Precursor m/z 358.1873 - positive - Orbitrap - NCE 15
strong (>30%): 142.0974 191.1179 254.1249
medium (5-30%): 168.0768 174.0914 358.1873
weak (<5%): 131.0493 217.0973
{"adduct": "[M+H]+", "formula": "C18H23N5O3", "precursor_ion": "C18H24N5O3+", "fragments": "254.1249 C10H16N5O3+, 191.1179 C11H15N2O+, 174.0914 C11H12NO+, 168.0768 C7H10N3O2+, 142.0974 C6H12N3O+", "rdbe": "10", "smiles": "COCCn1ccc(NC(=O)N2CCNC(=O)CC2c2ccccc2)n1"}
